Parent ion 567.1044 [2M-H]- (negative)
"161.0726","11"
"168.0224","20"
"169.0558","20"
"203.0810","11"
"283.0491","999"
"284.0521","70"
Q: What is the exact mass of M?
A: 284.0564
Q: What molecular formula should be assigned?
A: C12H13ClN2O4
Q: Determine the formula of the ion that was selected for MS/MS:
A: C24H25Cl2N4O8-
Q: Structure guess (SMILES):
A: CC(=O)Nc1ccc(Cl)c(C(=O)NC(C)C(=O)O)c1
Q: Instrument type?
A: Bruker timsTOF Pro 2
Q: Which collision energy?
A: 20/40/60 eV combined
Q: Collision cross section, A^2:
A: 228.7
